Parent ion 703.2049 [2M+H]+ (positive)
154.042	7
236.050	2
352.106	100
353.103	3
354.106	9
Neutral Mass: 351.0986
Formula: C16H18ClN3O4
Fragments: 352.106 C16H19ClN3O4+; 154.042 C8H9ClN+
Smiles: CN1C(=O)CC(C(=O)NCC2COC(=O)N2)C1c1cccc(Cl)c1
Instrument: Bruker timsTOF Pro 2
Collision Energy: 40 eV
Ccs: 252.5
